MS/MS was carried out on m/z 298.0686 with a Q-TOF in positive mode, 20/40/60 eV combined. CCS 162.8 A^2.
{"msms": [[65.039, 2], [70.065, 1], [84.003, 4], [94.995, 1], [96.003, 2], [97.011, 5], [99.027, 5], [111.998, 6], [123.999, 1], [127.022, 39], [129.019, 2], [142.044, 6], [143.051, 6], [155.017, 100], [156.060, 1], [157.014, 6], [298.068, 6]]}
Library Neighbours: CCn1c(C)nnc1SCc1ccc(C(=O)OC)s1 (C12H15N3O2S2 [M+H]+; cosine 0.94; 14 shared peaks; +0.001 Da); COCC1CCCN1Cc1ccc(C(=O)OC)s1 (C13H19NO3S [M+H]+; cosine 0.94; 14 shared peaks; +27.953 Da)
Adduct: [M+H]+
Neutral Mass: 297.0606
Formula: C12H15N3O2S2
Fragments: 155.017 C7H7O2S+, 142.044 C5H8N3S+, 127.022 C6H7OS+, 99.027 C5H7S+, 97.011 C5H5S+, 84.003 C4H4S+
Smiles: CCc1nnc(SCc2ccc(C(=O)OC)s2)n1C
